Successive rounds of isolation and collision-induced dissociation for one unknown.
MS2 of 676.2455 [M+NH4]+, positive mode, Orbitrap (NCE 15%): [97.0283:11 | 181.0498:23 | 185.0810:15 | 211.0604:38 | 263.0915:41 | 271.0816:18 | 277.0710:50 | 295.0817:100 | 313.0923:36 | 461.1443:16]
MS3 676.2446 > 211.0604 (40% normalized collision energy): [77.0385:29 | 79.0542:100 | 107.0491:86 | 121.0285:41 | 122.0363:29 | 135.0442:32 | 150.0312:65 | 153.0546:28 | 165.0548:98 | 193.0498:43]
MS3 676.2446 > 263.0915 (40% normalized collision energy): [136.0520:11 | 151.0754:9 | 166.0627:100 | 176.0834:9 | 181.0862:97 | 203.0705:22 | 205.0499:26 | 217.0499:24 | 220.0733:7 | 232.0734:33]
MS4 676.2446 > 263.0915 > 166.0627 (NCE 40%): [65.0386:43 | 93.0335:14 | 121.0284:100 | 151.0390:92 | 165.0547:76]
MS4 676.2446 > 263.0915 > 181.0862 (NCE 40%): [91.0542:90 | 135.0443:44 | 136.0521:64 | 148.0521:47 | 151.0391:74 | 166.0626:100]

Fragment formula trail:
C29H42NO17+ -(C19H31NO12)-> C10H11O5+
C29H42NO17+ -(C15H27NO12)-> C14H15O5+ -(C5H5O2)-> C9H10O3+
C29H42NO17+ -(C15H27NO12)-> C14H15O5+ -(C4H2O2)-> C10H13O3+
What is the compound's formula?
C29H38O17
Chemical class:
Tannins / Hydrolyzable tannins
Structural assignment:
C(O)c1cc(OC)c(OC2OC(COC3OCC(O)(COC(=O)c4cc(OC)c(O)c(OC)c4)C3O)C(O)C(O)C2O)c(OC)c1
